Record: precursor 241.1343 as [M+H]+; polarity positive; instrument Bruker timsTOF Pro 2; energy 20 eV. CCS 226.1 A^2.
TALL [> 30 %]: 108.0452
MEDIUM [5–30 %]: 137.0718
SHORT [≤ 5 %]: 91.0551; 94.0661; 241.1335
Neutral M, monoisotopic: 240.1263
Candidate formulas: C7H18ClFN6 (+2.0 ppm), C15H16N2O (+3.2 ppm), C14H21ClO (-4.5 ppm), C10H16F4N2 (+8.6 ppm); 11 CHNOPSFCl formulas within 10 ppm
Which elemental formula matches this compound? C15H16N2O
Product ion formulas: 137.0718 C7H9N2O+; 108.0452 C6H6NO+
Assign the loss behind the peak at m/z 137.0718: C8H8
2D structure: Cc1cc(C(=O)N2CCC2c2ccccc2)c[nH]1
